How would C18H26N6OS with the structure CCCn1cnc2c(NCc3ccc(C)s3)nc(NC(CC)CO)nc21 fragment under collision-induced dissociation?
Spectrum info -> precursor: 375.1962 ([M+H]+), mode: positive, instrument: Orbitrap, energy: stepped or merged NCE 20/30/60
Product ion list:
>30%: [111.0264 [C6H7S+] 163.0729 265.1776 [C12H21N6O+] 277.1776 [C13H21N6O+]]
5-30%: [151.0729 193.1200 [C8H13N6+] 205.1200 [C9H13N6+] 375.1964 [C18H27N6OS+]]
